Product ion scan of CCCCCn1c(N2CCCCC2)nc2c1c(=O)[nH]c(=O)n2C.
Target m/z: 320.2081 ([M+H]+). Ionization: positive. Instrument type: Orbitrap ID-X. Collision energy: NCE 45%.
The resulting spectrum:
mz 101.1071 intens 12
mz 121.0757 intens 36
mz 154.1588 intens 8
mz 164.1432 intens 13
mz 179.1290 intens 15 (C9H15N4+)
mz 200.1180 intens 25
mz 207.1237 intens 13 (C10H15N4O+)
mz 218.0367 intens 8
mz 220.0827 intens 10 (C9H10N5O2+)
mz 249.1217 intens 80 (C11H15N5O2+)
mz 250.1296 intens 100 (C11H16N5O2+)
mz 320.2078 intens 35 (C16H26N5O2+)
